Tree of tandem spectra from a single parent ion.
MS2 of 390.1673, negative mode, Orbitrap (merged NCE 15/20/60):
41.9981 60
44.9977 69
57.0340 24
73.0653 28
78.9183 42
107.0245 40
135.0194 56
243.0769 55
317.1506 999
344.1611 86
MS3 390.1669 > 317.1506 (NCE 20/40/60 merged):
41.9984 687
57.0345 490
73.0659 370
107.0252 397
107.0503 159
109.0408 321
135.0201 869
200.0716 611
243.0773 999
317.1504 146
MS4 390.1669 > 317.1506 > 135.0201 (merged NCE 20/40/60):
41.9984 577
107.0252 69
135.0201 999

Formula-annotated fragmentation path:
C19H24N3O6- -(C2H3NO2)-> C17H21N2O4- -(C11H18O2)-> C6H3N2O2-
ADDUCT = [M+HCOO]-
FORMULA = C18H23N3O4
SMILES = c1(COC(=O)N2CCC(C#N)(NC(=O)OC(C)(C)C)C2)ccccc1
